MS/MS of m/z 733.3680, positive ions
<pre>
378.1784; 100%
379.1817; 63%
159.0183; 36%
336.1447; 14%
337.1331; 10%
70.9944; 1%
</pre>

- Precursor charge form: [2M+Na]+
- Neutral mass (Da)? 355.1896
- What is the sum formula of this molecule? C20H25N3O3
- Formula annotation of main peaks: 378.1784 C20H25N3NaO3+, 159.0183 C8H3N2O2+
- Sum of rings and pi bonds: 10
- Canonical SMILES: N(C(=O)N1CCC(Oc2ccccc2)CC1)c1cccnc1OC(C)C
- Instrument: Bruker timsTOF Pro 2
- Collision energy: 60 eV
- Collision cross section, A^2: 277.0
